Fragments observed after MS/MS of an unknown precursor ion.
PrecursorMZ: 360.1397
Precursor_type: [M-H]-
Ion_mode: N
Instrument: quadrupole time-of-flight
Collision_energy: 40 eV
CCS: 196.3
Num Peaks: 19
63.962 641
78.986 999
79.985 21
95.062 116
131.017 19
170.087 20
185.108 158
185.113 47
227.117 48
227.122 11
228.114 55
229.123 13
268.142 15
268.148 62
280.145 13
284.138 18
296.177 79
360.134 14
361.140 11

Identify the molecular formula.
C18H23N3O3S
Functional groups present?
amide; benzene ring; pyrazole
Q: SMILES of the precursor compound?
Cc1cc(C)n(Cc2ccc(C(=O)NC3(C)CCS(=O)(=O)C3)cc2)n1
Annotated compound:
4-[(3,5-dimethyl-1H-pyrazol-1-yl)methyl]-N-(3-methyl-1,1-dioxo-1lambda6-thiolan-3-yl)benzamide
